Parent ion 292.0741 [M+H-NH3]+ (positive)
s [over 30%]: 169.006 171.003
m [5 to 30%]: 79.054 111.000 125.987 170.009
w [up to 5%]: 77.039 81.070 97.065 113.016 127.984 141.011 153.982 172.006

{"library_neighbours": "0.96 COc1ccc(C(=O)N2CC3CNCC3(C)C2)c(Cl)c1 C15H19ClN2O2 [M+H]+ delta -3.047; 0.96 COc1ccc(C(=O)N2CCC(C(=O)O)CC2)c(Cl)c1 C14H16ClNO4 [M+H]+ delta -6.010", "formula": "C15H17ClN2O3", "diagnostic_ions": "77.039 = phenyl", "smiles": "COc1cc(Cl)ccc1C(=O)N1C2CCC1(C(N)=O)CC2", "instrument": "Bruker timsTOF Pro 2", "collision_energy": "40 eV", "ccs": "162.2"}
